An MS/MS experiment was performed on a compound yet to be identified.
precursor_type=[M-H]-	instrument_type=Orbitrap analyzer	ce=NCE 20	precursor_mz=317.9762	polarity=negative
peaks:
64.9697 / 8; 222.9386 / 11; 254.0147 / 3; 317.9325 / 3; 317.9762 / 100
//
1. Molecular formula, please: C12H11Cl2NO3S
2. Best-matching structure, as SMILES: Cc1cc(Cl)c(Cl)cc1S(=O)(=O)NCc1ccco1
